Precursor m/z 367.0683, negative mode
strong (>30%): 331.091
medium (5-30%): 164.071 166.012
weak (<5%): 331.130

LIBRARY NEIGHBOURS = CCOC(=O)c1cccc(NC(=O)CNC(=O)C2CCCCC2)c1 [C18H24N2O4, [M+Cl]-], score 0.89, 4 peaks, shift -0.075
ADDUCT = [M+Cl]-
CANDIDATE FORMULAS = C12H18ClFN6S (+0.8 ppm), C17H17FN2O2S (-1.7 ppm), C19H18ClFO2 (+2.9 ppm), C17H14F6 (-3.2 ppm), C13H20ClF3O4 (-4.0 ppm); 41 CHNOPSFCl formulas within 5 ppm
FORMULA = C17H17FN2O2S
SMILES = c1cc(CNC(=S)Nc2ccc(C(=O)OCC)cc2)ccc1F
INSTRUMENT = Orbitrap ID-X
COLLISION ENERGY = NCE 15
